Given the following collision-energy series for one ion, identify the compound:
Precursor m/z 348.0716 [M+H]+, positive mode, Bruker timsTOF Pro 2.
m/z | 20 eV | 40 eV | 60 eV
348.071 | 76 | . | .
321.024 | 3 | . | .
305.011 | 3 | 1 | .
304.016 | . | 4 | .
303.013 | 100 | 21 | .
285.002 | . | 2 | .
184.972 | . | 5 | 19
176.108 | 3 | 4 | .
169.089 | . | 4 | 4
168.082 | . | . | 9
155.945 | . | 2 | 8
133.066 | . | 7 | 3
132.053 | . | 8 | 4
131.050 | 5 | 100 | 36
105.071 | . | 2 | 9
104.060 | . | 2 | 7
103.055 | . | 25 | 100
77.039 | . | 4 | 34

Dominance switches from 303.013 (C14H12BrN2O+) to 103.055 (C8H7+) across the collision energy range.
So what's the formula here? C16H18BrN3O. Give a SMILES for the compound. Brc1cccnc1NCCc1cccc(C(=O)N(C)C)c1. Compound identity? 3-{2-[(3-bromopyridin-2-yl)amino]ethyl}-N,N-dimethylbenzamide.
